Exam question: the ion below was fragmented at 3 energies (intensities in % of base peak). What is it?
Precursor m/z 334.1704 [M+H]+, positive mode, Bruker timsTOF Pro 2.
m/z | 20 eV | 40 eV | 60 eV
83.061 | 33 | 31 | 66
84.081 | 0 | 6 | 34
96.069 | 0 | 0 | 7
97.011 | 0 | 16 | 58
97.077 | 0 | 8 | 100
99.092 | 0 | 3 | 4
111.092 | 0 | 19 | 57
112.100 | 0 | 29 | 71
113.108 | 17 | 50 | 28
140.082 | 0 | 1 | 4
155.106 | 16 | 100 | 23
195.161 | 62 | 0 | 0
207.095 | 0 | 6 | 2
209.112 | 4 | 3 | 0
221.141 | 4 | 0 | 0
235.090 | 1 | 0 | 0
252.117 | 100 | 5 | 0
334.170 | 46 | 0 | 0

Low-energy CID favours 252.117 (C12H18N3OS+), whereas high-energy CID favours 97.077 (C5H9N2+).
1. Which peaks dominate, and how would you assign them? 252.117 C12H18N3OS+, 195.161 C10H19N4+, 155.106 C7H13N3O+, 113.108 C6H13N2+, 112.100 C6H12N2+, 111.092 C6H11N2+, 97.077 C5H9N2+, 97.011 C5H5S+
2. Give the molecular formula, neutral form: C16H23N5OS
3. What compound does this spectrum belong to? 4-ethyl-3-(1-methyl-1H-imidazol-2-yl)-N-[(thiophen-3-yl)methyl]piperazine-1-carboxamide
4. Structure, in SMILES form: C(NC(=O)N1CCN(CC)C(c2nccn2C)C1)c1ccsc1
